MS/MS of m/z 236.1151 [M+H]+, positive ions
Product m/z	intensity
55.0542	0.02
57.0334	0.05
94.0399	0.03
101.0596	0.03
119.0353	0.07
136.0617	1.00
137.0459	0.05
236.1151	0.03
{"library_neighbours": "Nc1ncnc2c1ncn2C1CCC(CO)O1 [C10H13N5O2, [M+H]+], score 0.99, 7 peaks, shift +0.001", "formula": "C10H13N5O2", "rdbe": "7", "name": "2',5'-Dideoxyadenosine", "smiles": "c1(N)ncnc2c1ncn2C1CC(O)C(C)O1", "instrument": "Orbitrap ID-X", "collision_energy": "NCE 15/20/60 merged"}
